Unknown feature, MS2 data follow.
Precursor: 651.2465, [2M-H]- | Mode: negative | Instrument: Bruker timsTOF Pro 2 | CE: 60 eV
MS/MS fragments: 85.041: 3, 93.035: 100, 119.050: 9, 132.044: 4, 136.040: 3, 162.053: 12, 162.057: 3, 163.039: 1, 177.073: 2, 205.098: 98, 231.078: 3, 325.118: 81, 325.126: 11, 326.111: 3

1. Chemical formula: C18H18N2O4
2. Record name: N-{2-[(1,3-dihydro-2-benzofuran-5-yl)formamido]ethyl}-4-hydroxybenzamide
3. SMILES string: c1cc(C(=O)NCCNC(=O)c2ccc3c(c2)COC3)ccc1O
